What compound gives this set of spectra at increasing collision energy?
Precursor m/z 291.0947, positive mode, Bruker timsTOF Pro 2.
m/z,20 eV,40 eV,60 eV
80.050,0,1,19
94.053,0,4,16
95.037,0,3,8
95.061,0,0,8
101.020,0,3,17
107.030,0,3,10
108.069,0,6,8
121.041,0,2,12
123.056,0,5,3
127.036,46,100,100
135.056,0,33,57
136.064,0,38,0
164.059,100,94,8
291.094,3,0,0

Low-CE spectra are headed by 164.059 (C8H8N2O2+); high-CE spectra are headed by 127.036 (C7H5F2+).
Precursor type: [M+H]+. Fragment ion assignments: 164.059 C8H8N2O2+; 136.064 C7H8N2O+; 127.036 C7H5F2+; 94.053 C5H6N2+. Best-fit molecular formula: C15H12F2N2O2. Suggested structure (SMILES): O=C1COc2cc(NCc3ccc(F)cc3F)ccc2N1. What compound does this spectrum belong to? 7-{[(2,4-difluorophenyl)methyl]amino}-3,4-dihydro-2H-1,4-benzoxazin-3-one.
